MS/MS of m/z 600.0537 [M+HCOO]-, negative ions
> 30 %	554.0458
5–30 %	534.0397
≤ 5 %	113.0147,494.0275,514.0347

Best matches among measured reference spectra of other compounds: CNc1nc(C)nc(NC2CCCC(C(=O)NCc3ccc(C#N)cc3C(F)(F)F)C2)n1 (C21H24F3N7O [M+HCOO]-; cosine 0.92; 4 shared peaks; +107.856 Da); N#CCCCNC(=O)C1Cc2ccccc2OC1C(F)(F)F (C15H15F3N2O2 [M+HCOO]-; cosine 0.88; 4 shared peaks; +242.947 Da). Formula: C22H17Cl2F6N3O3. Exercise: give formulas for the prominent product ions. 554.0458 C22H16Cl2F6N3O3-, 534.0397 C22H15Cl2F5N3O3-. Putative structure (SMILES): Cc1cc(C2=NOC(c3cc(Cl)cc(Cl)c3)(C(F)(F)F)C2)ccc1C(=O)NCC(=O)NCC(F)(F)F. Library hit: Fluralaner. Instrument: Orbitrap ID-X. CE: NCE 20.
